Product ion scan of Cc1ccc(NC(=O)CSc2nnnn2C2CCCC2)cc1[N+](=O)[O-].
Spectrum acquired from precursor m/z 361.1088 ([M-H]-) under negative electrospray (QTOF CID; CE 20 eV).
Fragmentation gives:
**+++ > 30 %** 109.0777; 169.0556; 208.0067; 287.1278; 361.1091
**++ 5–30 %** 178.0385; 190.0386; 195.0229; 223.0175; 318.0919
**+ ≤ 5 %** 160.0406; 176.0174; 288.1266
Ion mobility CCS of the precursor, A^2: 182.6
